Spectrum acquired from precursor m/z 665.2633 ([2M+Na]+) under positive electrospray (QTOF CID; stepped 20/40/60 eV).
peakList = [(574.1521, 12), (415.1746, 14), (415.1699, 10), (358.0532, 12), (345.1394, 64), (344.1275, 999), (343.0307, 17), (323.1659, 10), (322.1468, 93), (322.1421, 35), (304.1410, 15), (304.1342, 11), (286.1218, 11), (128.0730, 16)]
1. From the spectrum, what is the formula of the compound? C17H20FNO4
2. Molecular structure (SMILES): O=C(NC1CC(c2ccccc2F)C1)C1=CC(O)C(O)C(O)C1
